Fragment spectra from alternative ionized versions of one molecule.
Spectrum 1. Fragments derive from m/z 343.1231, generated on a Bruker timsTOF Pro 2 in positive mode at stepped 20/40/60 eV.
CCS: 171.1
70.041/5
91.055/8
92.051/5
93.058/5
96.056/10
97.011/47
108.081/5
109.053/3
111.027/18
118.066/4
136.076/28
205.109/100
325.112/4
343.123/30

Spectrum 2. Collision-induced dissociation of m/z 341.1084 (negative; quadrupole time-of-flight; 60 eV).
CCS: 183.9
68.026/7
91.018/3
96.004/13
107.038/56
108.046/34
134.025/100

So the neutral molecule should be 342.1158 from 343.1231 as [M+H]+, 342.1157 from 341.1084 as [M-H]-.
Formula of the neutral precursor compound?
C17H18N4O2S
Fragment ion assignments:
from the [M-H]- precursor, 134.025 C7H4NO2-; 108.046 C6H6NO-; 96.004 C5H4S-; 68.026 C2H2N3-
SMILES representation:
O=C(CCc1ccsc1)Nc1cccc(OCCn2cncn2)c1
Can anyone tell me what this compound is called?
3-(thiophen-3-yl)-N-{3-[2-(1H-1,2,4-triazol-1-yl)ethoxy]phenyl}propanamide
